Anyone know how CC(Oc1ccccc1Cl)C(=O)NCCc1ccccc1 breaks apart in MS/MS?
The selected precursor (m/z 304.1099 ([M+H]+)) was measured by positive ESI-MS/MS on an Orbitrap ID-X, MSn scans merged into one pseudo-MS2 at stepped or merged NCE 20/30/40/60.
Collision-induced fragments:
# Intense
105.070 [C8H9+]; 148.112 [C10H14N+]; 104.062 [C8H8+]; 155.026 [C8H8ClO+]
# Moderate
304.110 [C17H19ClNO2+]; 91.054 [C7H7+]; 51.023; 131.085; 77.038 [C6H5+]; 176.107 [C11H14NO+]; 103.054 [C8H7+]; 122.096 [C8H12N+]; 95.049 [C6H7O+]; 78.046 [C6H6+]; 75.023 [C6H3+]; 79.054 [C6H7+]
